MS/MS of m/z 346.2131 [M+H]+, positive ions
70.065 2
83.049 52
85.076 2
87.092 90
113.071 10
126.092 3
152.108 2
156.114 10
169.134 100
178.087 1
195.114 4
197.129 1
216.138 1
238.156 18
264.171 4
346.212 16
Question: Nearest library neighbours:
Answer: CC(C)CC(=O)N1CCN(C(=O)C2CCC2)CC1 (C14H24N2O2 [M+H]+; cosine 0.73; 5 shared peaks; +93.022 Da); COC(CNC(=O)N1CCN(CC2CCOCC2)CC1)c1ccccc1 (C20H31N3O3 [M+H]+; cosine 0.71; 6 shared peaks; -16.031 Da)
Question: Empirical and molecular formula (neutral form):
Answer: C19H27N3O3
Question: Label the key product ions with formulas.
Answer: 264.171 C14H22N3O2+, 238.156 C12H20N3O2+, 195.114 C10H15N2O2+, 169.134 C9H17N2O+, 156.114 C7H14N3O+, 113.071 C5H9N2O+, 87.092 C4H11N2+, 83.049 C5H7O+
Question: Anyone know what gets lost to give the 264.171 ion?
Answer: C5H6O
Question: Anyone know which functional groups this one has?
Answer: amide; urea; benzene ring; piperazine
Question: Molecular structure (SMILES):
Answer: Cc1ccc(OCCNC(=O)N2CCN(C(=O)C3CC3C)CC2)cc1
Question: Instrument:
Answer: Bruker timsTOF Pro 2
Question: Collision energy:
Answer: 20/40/60 eV combined
Question: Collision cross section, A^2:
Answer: 189.0
